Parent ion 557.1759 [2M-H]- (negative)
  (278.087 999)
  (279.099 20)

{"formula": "C14H17NO3S", "instrument": "Bruker timsTOF Pro 2", "collision_energy": "20 eV", "ccs": "222.5"}
